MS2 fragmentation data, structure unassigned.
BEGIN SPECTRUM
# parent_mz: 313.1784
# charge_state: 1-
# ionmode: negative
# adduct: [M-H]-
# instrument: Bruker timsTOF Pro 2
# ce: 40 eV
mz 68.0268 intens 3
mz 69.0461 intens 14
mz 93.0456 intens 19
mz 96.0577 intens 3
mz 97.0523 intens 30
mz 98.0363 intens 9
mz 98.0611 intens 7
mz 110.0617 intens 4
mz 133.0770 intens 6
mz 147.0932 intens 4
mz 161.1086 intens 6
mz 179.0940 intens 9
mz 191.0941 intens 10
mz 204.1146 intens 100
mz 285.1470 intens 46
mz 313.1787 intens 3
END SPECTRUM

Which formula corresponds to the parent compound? C16H22N6O. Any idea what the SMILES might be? C(=O)(NCc1ncnn1CC)C1CN(c2ccccn2)CC1C.
